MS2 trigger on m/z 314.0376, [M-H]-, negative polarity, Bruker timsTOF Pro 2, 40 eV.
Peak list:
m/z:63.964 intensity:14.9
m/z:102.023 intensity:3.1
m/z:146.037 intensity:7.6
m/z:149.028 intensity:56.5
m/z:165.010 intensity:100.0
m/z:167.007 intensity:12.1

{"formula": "C12H14ClN3O3S", "smiles": "COCC1(S(=O)(=O)Nc2ccc(Cl)c3cn[nH]c23)CC1"}
